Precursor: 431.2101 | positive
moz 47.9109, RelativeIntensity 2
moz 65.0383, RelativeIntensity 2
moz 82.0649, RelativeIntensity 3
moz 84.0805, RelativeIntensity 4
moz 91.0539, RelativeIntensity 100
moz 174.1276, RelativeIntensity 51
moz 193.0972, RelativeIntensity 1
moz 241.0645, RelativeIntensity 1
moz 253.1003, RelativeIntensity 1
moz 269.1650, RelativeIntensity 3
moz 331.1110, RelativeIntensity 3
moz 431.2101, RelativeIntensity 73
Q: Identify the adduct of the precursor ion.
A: [M+H]+
Q: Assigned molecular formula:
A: C22H30N4O3S
Q: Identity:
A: N-(1-BENZYLPIPERIDIN-4-YL)-2-ETHYL-1-OXO-1H,2H,3H,4H,5H-PYRROLO[1,2-A][1,4]DIAZEPINE-8-SULFONAMIDE
Q: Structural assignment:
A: CCN1CCCn2cc(S(=O)(=O)NC3CCN(Cc4ccccc4)CC3)cc2C1=O
Q: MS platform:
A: Orbitrap ID-X
Q: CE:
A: merged NCE 20/45/60
